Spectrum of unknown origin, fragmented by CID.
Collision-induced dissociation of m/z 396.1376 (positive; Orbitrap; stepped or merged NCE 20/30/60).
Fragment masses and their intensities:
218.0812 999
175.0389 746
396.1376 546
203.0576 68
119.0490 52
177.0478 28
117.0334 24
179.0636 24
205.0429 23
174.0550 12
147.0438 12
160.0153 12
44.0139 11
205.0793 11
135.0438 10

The [M+H]+ assignment implies a neutral mass of 396.1376 - 1.0073 = 395.1303 Da.
Accurate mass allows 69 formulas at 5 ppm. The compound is C21H21N3O3S (-0.1 ppm, 13 rings plus double bonds).
Going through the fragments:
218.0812 C12H12NO3+, loss of C9H10N2S
203.0576 C11H9NO3+, loss of C10H13N2S
175.0389 C10H7O3+, loss of C11H15N3S
119.0490 C8H7O+, loss of C13H15N3O2S
Structural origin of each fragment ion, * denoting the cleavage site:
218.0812 *CCNC(=O)c1cc2cccc(OC)c2o1
203.0576 *CNC(=O)c1cc2cccc(OC)c2o1
175.0389 *C(=O)c1cc2cccc(OC)c2o1
119.0490 *c1cc2cccc(*)c2o1
Result: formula C21H21N3O3S, SMILES COc1cccc2cc(C(=O)NCCn3nc(C)c(-c4ccsc4)c3C)oc12
